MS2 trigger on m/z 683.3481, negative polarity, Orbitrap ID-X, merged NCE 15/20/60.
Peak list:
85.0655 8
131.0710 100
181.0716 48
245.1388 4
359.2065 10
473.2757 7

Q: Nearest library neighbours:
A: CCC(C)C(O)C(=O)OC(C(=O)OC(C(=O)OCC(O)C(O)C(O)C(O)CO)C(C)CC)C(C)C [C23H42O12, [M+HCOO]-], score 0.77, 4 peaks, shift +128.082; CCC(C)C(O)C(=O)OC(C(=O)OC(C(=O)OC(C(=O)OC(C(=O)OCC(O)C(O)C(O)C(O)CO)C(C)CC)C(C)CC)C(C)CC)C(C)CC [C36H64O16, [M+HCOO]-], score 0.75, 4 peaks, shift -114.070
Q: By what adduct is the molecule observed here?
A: [M+HCOO]-
Q: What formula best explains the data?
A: C30H54O14
Q: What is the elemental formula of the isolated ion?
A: C31H55O16-
Q: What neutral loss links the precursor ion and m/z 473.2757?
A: C7H14O7
Q: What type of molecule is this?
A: Depsipeptides
Q: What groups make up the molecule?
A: ester; alcohol
Q: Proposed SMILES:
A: C(O)(C(O)CO)C(O)C(O)COC(=O)C(OC(=O)C(OC(=O)C(OC(=O)C(O)C(C)CC)C(C)CC)C(C)CC)C(C)CC
